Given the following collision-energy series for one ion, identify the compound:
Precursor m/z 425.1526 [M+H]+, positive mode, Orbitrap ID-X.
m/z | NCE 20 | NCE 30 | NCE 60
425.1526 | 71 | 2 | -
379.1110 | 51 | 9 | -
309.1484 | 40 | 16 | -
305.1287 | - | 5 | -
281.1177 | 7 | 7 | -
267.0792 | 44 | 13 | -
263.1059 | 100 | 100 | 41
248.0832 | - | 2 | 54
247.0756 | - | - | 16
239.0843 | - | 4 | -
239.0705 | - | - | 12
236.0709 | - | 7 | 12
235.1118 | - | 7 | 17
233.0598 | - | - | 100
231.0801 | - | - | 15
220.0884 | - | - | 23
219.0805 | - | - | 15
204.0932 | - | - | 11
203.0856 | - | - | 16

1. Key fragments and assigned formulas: 379.1110 C21H19N2O3S+; 309.1484 C20H21O3+; 267.0792 C12H15N2O3S+; 248.0832 C17H12O2+; 247.0756 C17H11O2+; 236.0709 C15H10NO2+; 235.1118 C17H15O+; 220.0884 C16H12O+
2. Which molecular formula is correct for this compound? C23H24N2O4S
3. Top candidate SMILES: CCCC1=C(C(=O)OCC)C(c2c(OC)ccc3ccccc23)N2C(=O)CSC2=N1
4. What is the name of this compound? ETHYL 5-(2-METHOXYNAPHTHALEN-1-YL)-3-OXO-7-PROPYL-2H,3H,5H-[1,3]THIAZOLO[3,2-A]PYRIMIDINE-6-CARBOXYLATE
